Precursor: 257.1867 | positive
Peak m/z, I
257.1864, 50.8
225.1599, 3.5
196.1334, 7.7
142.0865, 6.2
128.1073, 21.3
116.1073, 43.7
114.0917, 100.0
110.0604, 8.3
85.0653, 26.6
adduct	[M+H]+
formula	C13H24N2O3
fragments	128.1073 C7H14NO+; 116.1073 C6H14NO+; 114.0917 C6H12NO+; 110.0604 C6H8NO+; 85.0653 C5H9O+
smiles	CCC1CN(C(=O)C2(OC)CCNCC2)CCO1
instrument	Bruker timsTOF Pro 2
collision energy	20 eV
ccs	160.4
